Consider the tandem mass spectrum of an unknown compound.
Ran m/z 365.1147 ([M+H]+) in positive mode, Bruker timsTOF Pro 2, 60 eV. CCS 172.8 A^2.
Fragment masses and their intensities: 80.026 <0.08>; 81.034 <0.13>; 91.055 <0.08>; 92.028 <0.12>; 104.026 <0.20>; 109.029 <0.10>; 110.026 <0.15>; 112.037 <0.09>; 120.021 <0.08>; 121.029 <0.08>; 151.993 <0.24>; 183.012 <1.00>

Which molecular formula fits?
C15H19F3N2O3S
Connectivity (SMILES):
CS(=O)(=O)c1ccccc1C(=O)NC1CCN(CC(F)(F)F)CC1
